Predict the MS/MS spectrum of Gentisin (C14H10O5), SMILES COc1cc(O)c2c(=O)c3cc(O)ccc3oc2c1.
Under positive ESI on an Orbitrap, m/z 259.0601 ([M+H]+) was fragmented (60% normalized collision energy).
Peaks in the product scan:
m/z 155.049, ab 6
m/z 171.044, ab 4
m/z 188.047, ab 9
m/z 198.031, ab 6, label C12H6O3+
m/z 199.039, ab 13, label C12H7O3+
m/z 215.034, ab 16, label C12H7O4+
m/z 216.042, ab 100, label C12H8O4+
m/z 244.037, ab 12, label C13H8O5+
m/z 259.060, ab 21, label C14H11O5+
